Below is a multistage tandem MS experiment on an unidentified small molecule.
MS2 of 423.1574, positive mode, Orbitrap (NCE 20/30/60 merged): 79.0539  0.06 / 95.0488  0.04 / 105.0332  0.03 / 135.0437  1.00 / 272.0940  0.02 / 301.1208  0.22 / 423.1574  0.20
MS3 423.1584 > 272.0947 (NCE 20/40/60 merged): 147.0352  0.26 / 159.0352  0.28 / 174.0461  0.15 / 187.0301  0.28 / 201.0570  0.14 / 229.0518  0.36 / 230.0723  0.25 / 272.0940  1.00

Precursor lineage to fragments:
C21H20FN6O3+ -(C8H9NO2)-> C13H11FN5O+
Determine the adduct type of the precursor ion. [M+H]+. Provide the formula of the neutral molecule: C21H19FN6O3. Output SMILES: OCCNc1nc(NCc2ccc3c(c2)OCO3)nc2c1cnn2-c1ccc(F)cc1.
